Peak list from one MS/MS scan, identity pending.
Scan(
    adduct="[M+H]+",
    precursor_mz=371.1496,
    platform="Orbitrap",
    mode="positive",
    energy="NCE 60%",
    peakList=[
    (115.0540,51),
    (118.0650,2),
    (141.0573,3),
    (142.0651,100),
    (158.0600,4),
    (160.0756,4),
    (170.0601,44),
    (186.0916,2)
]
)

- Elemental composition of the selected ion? C22H19N4O2+
- Fragment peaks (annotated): 170.0601 C11H8NO+, 142.0651 C10H8N+, 141.0573 C10H7N+
- Elemental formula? C22H18N4O2
- Structure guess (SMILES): Cn1nc(-c2ccccc2NC(=O)c2ccc(-n3cccc3)cc2)ccc1=O
